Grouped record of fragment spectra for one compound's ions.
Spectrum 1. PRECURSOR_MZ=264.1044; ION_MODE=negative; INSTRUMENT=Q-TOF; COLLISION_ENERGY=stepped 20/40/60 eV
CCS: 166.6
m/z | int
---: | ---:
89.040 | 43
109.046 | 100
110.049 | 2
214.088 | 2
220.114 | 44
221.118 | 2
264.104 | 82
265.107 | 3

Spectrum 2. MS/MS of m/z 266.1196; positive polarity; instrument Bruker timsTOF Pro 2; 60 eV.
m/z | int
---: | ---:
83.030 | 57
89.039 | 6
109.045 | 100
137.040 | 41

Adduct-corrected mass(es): 265.1117 from 264.1044 as [M-H]-, 265.1123 from 266.1196 as [M+H]+.
Give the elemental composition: C14H16FNO3. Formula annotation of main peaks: from the [M+H]+ precursor, 137.040 C8H6FO+, 109.045 C7H6F+, 89.039 C7H5+. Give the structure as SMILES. Cc1ccc(C(=O)N2CCC(C)(C(=O)O)C2)c(F)c1.
